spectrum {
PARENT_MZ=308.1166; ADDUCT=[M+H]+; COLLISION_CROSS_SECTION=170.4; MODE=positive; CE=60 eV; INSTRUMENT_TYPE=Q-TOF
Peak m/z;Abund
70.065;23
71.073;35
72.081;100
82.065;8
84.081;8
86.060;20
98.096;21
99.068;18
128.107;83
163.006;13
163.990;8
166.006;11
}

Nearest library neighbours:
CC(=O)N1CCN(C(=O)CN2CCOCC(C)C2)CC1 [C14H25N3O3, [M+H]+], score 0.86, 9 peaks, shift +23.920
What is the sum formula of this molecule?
C15H18ClN3O2
Which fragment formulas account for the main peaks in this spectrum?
163.006 C8H4ClN2+, 128.107 C7H14NO+, 99.068 C5H9NO+, 98.096 C6H12N+, 86.060 C4H8NO+, 72.081 C4H10N+, 71.073 C4H9N+, 70.065 C4H8N+
Best-matching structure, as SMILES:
CC1COCCN(Cc2nc3ccc(Cl)cc3c(=O)[nH]2)C1
Title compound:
6-chloro-2-[(6-methyl-1,4-oxazepan-4-yl)methyl]-3,4-dihydroquinazolin-4-one
